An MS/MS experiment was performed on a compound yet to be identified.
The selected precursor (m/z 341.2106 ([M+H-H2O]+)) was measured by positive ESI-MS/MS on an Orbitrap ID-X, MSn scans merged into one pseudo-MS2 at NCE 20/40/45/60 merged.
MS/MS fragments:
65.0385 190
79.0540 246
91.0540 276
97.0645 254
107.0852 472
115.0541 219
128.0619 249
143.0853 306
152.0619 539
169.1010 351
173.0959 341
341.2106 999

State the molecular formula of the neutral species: C22H30O4. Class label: Steroids and steroid derivatives / Androstane steroids. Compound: Canrenoic acid. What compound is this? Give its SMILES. CC12CCC(=O)C=C1C=CC1C2CCC2(C)C1CCC2(O)CCC(=O)O.
